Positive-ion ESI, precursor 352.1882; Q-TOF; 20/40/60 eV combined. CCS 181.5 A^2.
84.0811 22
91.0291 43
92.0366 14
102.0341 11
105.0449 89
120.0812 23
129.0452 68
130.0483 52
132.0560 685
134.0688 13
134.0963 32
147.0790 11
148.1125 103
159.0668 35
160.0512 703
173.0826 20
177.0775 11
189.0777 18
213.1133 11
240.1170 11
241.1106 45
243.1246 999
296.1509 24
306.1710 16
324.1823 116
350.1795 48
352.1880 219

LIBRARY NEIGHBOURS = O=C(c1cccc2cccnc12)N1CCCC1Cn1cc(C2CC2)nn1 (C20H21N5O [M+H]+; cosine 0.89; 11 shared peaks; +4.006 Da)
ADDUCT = [M+H]+
NEUTRAL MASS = 351.1808
CANDIDATE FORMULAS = C18H21N7O (+0.5 ppm), C16H30ClNO5 (-0.9 ppm), C17H25F4NO2 (-3.5 ppm), C17H25N3O5 (+4.3 ppm); 43 CHNOPSFCl formulas within 10 ppm
FORMULA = C18H21N7O
SMILES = Cc1nc2c(C(=O)N3CCCC3Cn3cc(C4CC4)nn3)ccnc2[nH]1
